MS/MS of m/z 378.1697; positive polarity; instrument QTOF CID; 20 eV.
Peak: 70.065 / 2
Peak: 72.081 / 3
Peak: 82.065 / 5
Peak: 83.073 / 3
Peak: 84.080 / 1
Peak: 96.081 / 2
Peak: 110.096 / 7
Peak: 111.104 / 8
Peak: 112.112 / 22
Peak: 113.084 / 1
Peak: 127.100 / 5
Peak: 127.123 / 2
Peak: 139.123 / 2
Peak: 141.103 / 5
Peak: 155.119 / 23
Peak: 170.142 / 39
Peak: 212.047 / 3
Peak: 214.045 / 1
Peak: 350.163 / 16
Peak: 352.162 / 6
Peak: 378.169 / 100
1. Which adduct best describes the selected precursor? [M+H]+
2. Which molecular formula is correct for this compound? C18H24ClN5O2
3. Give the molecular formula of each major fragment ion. 155.119 C8H15N2O+; 141.103 C7H13N2O+; 112.112 C7H14N+; 111.104 C7H13N+; 110.096 C7H12N+; 82.065 C5H8N+; 72.081 C4H10N+
4. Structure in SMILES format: CCN1CCC(NC(=O)Cn2cc(-c3ccc(Cl)c(OC)c3)nn2)CC1
5. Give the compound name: 2-[4-(4-chloro-3-methoxyphenyl)-1H-1,2,3-triazol-1-yl]-N-(1-ethylpiperidin-4-yl)acetamide
